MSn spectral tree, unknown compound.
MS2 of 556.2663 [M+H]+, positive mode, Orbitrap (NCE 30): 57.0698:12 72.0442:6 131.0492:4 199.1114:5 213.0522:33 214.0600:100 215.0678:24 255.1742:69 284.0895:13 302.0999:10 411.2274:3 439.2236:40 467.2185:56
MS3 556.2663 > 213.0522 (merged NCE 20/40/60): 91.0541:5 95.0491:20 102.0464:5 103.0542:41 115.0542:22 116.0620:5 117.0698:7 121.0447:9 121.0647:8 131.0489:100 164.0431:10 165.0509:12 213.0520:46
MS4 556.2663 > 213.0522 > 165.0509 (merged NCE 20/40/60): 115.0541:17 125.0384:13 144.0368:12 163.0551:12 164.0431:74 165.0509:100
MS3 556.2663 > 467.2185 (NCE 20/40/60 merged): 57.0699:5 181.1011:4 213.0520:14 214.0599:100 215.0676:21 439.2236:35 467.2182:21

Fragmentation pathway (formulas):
C32H37F3NO4+ -(C21H29NO3)-> C11H8F3O+ -(CHFO)-> C10H7F2+
Which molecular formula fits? C32H36F3NO4
Suggested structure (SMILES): c1(C)cc(OC(CCC(F)(F)F)c2ccc(C(=O)NCCC(=O)O)cc2)cc(C)c1-c1ccc(C(C)(C)C)cc1
So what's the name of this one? Adomeglivant
